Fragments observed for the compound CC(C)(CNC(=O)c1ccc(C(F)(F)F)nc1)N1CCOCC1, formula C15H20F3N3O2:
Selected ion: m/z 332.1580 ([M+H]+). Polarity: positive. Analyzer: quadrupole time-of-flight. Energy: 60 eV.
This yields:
88.0758 5
96.0248 9
126.0159 11
146.0220 100
174.0170 26
CCS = 176.5
